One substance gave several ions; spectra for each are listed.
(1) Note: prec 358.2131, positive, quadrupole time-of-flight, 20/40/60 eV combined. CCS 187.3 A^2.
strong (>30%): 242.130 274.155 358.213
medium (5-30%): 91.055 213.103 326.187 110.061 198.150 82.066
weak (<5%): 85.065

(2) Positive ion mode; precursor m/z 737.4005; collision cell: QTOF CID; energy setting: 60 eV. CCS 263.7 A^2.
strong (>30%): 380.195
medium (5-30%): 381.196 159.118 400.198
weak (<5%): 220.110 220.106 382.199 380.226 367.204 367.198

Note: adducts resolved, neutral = 357.2058 from 358.2131 as [M+H]+; 357.2056 from 737.4005 as [2M+Na]+.
formula: C20H27N3O3
fragments: from the [2M+Na]+ precursor, 380.195 C20H27N3NaO3+; 220.106 C9H15N3NaO2+
smiles: CCC(C)C(=O)N1CCC(OC)(c2nc(Cc3ccccc3)no2)CC1
name: 1-[4-(3-benzyl-1,2,4-oxadiazol-5-yl)-4-methoxypiperidin-1-yl]-2-methylbutan-1-one
